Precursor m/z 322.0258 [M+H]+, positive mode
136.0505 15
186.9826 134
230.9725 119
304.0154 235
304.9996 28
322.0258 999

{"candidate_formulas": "C13H9Cl2N5O (+0.3 ppm), C12H13Cl2NO5 (+4.5 ppm), C12H11F3NO2PS (-4.7 ppm); 41 CHNOPSFCl formulas within 5 ppm", "formula": "C13H9Cl2N5O", "precursor_ion": "C13H10Cl2N5O+", "smiles": "O=C(NNc1ccccn1)c1cn2cc(Cl)cc(Cl)c2n1", "name": "6,8-dichloro-N'-(2-pyridinyl)imidazo[1,2-a]pyridine-2-carbohydrazide", "instrument": "Orbitrap ID-X", "collision_energy": "20% (normalized)"}
